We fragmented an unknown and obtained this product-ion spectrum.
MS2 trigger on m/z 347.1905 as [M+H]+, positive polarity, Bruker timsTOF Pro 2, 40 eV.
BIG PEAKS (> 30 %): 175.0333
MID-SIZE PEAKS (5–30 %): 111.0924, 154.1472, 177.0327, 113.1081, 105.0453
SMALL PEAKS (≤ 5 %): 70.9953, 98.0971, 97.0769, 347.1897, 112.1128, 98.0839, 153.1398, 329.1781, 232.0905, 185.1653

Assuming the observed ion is [M+H]+, M is 347.1905 - 1.0073 = 346.1832 Da.
Mass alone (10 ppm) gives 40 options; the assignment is C18H26N4OS, error +1.4 ppm, RDBE 8.
Assigned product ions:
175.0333 C9H7N2S+, loss of C9H20N2O
154.1472 C9H18N2+, loss of C9H9N2OS
113.1081 C6H13N2+, loss of C12H14N2OS
111.0924 C6H11N2+, loss of C12H16N2OS
98.0971 C6H12N+, loss of C12H15N3OS
97.0769 C5H9N2+, loss of C13H18N2OS
These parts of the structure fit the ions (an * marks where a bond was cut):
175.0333 *Cc1csc(-c2ccccn2)n1
154.1472 *N1CCN(CC(*)(C)C)C(C)C1
97.0769 *N1CCN(*)C(C)C1
Record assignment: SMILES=s1cc(CN2CCN(CC(C)(C)O)C(C)C2)nc1-c1ccccn1; formula=C18H26N4OS
FYI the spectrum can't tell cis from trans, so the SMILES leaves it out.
